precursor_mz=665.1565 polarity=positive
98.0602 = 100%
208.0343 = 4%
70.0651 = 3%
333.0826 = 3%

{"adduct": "[2M+H]+", "formula": "C14H15ClF2N2O3", "precursor_ion": "C28H31Cl2F4N4O6+", "fragments": "98.0602 C5H8NO+", "rdbe": "7", "smiles": "O=C1CCCC(C(=O)Nc2ccc(Cl)cc2OCC(F)F)N1", "instrument": "Bruker timsTOF Pro 2", "collision_energy": "60 eV", "ccs": "229.9"}
